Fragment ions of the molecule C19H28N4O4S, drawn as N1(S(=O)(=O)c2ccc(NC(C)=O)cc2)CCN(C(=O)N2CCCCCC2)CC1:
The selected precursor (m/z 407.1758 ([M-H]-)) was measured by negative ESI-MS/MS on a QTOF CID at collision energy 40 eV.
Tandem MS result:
abundant	133.0534,149.0483,407.1766 [C19H27N4O4S-]
less abundant	197.0155,365.1653 [C17H25N4O3S-]
low abundance	118.0291 [C7H4NO-],134.0245,155.0047
CCS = 198.4
